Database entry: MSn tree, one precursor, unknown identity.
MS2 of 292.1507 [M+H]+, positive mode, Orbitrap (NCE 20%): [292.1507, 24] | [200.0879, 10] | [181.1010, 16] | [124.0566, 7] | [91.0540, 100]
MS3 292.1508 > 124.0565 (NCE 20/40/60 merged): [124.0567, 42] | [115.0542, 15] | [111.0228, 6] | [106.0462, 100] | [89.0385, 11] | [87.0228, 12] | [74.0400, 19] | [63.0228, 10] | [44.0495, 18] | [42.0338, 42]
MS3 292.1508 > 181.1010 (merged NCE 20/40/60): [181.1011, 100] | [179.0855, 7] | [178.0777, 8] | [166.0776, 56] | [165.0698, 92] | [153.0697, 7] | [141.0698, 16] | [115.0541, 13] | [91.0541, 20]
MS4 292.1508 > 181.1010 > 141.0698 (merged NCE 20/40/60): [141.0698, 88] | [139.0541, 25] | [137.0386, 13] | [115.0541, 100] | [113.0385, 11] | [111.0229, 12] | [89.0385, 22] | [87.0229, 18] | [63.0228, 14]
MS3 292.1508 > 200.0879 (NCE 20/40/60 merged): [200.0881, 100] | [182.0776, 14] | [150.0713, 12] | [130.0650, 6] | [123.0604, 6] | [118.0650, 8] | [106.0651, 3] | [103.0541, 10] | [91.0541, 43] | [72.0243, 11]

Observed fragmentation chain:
C17H20F2NO+ -(C13H12)-> C4H8F2NO+
C17H20F2NO+ -(C3H7F2NO)-> C14H13+ -(C3H4)-> C11H9+
C17H20F2NO+ -(C7H8)-> C10H12F2NO+
1. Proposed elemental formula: C17H19F2NO
2. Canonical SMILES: OCC(F)(F)CN(Cc1ccccc1)Cc1ccccc1
